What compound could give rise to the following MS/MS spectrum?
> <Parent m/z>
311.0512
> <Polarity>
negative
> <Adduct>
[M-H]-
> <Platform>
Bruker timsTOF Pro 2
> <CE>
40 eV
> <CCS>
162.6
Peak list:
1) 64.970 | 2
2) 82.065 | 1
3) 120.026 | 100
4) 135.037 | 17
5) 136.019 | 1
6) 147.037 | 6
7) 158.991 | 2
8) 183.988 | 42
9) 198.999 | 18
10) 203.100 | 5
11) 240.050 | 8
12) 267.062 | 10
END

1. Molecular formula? C13H13FN2O4S
2. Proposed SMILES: CC1(C(=O)O)CCN(S(=O)(=O)c2ccc(F)cc2C#N)C1
